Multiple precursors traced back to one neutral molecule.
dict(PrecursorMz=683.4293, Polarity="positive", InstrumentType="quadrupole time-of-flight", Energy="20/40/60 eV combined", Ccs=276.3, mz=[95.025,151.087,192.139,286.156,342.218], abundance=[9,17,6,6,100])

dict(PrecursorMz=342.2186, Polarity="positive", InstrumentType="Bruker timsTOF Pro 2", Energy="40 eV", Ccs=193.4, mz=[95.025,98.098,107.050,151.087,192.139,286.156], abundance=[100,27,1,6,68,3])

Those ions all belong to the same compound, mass 341.2110 from 683.4293 as [2M+H]+, 341.2113 from 342.2186 as [M+H]+.
1. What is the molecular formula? C20H27N3O2
2. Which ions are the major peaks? from the [M+H]+ precursor, 286.156 C16H20N3O2+, 192.139 C12H18NO+, 151.087 C8H11N2O+, 98.098 C6H12N+, 95.025 C4H3N2O+
3. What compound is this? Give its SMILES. CC(C)(C)n1cc(C(=O)N2CCC(COc3ccccc3)CC2)cn1
